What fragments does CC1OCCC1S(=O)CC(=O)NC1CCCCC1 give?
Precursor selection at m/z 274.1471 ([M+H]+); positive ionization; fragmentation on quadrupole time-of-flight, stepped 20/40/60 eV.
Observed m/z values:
<mz_values>274.1472 192.0859 192.0698 190.0900 188.0745 141.1151 126.0921 117.0371 108.0117 85.0646 83.0853 67.0540</mz_values>
<intensity_values>0.358 0.059 0.062 1.000 0.188 0.135 0.055 0.063 0.266 0.245 0.210 0.046</intensity_values>
<assignment>"C13H24NO3S+" "" "C7H14NO3S+" "C8H16NO2S+" "C8H14NO2S+" "C8H15NO+" "C7H12NO+" "C5H9OS+" "C2H6NO2S+" "C5H9O+" "C6H11+" "C5H7+"</assignment>
CCS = 163.7
